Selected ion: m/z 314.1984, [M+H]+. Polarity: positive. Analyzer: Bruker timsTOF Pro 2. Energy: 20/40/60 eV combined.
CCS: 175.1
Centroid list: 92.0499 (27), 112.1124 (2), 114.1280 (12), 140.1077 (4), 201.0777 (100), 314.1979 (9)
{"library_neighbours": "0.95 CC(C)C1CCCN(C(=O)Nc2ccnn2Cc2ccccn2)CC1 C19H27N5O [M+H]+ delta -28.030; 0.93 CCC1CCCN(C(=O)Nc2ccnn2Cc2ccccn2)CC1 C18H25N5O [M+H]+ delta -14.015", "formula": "C17H23N5O", "fragments": "201.0777 C10H9N4O+, 140.1077 C8H14NO+, 114.1280 C7H16N+, 92.0499 C6H6N+", "smiles": "O=C(Nc1ccnn1Cc1ccccn1)N1CCCCCCC1"}
